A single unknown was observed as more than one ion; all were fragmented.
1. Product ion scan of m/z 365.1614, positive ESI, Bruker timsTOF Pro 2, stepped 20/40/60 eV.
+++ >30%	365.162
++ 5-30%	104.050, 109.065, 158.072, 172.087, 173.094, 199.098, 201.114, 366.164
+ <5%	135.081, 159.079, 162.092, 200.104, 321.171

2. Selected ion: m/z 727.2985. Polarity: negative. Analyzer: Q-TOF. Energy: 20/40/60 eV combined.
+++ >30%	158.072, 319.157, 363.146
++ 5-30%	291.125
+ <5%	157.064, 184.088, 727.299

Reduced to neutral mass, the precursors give 364.1541 from 365.1614 as [M+H]+, 364.1529 from 727.2985 as [2M-H]-.
So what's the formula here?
C20H20N4O3
Write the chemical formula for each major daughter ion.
from the [2M-H]- precursor, 363.146 C20H19N4O3-, 319.157 C19H19N4O-, 291.125 C17H15N4O-, 158.072 C9H8N3-
Structure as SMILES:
COc1cccc(C(C(=O)O)N2CCn3c(nnc3-c3ccccc3)C2)c1
